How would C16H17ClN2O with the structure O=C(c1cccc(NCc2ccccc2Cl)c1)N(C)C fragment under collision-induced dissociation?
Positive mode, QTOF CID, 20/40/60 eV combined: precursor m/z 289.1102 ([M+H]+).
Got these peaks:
INTENSE (>30%)	289.111; 244.053; 125.016; 72.045
MODERATE (5-30%)	216.058; 181.088; 180.082; 89.039
FAINT (<5%)	199.031; 153.070; 104.050; 99.000
CCS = 165.5
